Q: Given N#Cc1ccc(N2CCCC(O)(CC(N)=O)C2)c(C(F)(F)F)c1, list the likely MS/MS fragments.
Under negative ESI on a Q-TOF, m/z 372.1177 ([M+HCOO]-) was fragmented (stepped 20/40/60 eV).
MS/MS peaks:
m/z 150.016, 42; 159.037, 22; 170.023, 170; 179.061, 28; 206.048, 64; 207.056, 152; 227.062, 24; 247.069, 21; 267.075, 999; 326.113, 264
Ion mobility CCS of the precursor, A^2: 177.2
